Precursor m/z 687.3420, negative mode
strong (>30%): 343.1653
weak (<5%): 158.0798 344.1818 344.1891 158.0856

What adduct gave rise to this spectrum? [2M-H]-. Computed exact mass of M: 344.1736. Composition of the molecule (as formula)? C19H24N2O4. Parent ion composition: C38H47N4O8-. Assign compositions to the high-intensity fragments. 343.1653 C19H23N2O4-. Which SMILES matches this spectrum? CCn1cc(CC(=O)N(CC(=O)O)C2CCOCC2)c2ccccc21. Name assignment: 2-[2-(1-ethyl-1H-indol-3-yl)-N-(oxan-4-yl)acetamido]acetic acid. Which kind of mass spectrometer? Bruker timsTOF Pro 2. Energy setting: 20 eV. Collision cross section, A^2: 254.7.
